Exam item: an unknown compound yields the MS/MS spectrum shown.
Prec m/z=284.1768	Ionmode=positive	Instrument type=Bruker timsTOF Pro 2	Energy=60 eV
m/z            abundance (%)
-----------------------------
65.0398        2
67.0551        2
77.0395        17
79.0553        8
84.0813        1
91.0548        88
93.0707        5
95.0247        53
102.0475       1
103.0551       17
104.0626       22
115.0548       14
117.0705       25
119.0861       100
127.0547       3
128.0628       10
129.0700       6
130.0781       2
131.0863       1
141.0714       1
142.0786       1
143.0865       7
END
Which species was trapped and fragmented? [M+H]+. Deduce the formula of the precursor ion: C17H22N3O+. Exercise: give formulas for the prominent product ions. 119.0861 C9H11+, 95.0247 C4H3N2O+, 91.0548 C7H7+. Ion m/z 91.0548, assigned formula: C7H7+. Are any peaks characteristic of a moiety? 77.0395 = phenyl. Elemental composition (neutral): C17H21N3O. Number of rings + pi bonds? 9. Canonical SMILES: Cc1ccc(C2(CNC(=O)c3cc[nH]n3)CCC2)cc1C.
